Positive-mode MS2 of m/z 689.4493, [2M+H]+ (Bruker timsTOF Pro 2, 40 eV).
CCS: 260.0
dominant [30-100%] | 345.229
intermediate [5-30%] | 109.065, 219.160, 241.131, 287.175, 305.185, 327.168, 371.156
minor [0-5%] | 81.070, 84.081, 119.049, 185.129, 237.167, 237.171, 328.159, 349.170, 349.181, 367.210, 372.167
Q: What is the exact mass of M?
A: 344.2212
Q: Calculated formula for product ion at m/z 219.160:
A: C12H19N4+
Q: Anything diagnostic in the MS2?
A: 84.081 = tetrahydropyridinium (piperidine type)
Q: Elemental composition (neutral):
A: C19H28N4O2
Q: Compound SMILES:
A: CCn1cc(CC(=O)NC2CCN(C(=O)C34CCCC3C4)CC2)cn1
